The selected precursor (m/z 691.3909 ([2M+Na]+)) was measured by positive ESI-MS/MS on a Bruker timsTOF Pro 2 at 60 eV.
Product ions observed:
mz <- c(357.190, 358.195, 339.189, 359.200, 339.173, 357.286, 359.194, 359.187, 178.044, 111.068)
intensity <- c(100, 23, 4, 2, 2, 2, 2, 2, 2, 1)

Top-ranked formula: C17H26N4O3
Annotation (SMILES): CC(=O)N1CC(O)CC1C(=O)Nc1cc(C)n(C2CCCCC2)n1
